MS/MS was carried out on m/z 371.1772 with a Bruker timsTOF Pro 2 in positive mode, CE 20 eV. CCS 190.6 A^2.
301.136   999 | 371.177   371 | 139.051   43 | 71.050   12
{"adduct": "[M+H]+", "formula": "C21H23FN2O3", "precursor_ion": "C21H24FN2O3+", "rdbe": "11", "smiles": "C1(Oc2cc(C(=O)NC3(Cc4cccc(F)c4)CCC3)ccn2)CCOC1", "name": "N-{1-[(3-fluorophenyl)methyl]cyclobutyl}-2-(oxolan-3-yloxy)pyridine-4-carboxamide"}
